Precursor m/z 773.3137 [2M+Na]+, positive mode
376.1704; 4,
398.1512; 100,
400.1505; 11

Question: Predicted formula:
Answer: C19H25N3O3S
Question: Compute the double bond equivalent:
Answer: 9
Question: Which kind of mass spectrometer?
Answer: Bruker timsTOF Pro 2
Question: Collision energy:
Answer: stepped 20/40/60 eV
Question: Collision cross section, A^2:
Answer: 268.3
